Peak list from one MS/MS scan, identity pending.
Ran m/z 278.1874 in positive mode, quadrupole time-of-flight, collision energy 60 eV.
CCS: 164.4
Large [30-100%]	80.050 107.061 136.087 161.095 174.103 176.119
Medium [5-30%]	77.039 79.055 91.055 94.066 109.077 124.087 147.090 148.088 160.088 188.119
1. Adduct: [M+H]+
2. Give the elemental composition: C15H23N3O2
3. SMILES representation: Cc1cnc(N2CCCC2C2COCCC2O)nc1C
